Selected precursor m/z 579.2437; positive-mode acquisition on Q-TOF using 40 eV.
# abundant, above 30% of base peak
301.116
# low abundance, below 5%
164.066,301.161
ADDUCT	[2M+Na]+
FORMULA	C14H18N2O4
FRAGMENTS	301.116 C14H18N2NaO4+
RDBE	7
